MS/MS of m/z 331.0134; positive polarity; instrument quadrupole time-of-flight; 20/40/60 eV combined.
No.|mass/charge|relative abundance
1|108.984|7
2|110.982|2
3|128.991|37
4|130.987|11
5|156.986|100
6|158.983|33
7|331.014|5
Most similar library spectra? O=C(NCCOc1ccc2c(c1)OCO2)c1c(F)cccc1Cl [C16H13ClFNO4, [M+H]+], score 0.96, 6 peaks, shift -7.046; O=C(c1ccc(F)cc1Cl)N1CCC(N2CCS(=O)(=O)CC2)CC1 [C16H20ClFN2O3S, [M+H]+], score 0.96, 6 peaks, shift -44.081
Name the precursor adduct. [M+H]+
Neutral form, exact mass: 330.0053
Formula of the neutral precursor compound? C10H10ClF3N2O3S
Precursor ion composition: C10H11ClF3N2O3S+
Tentative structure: O=C(NCCNS(=O)(=O)C(F)F)c1cccc(F)c1Cl
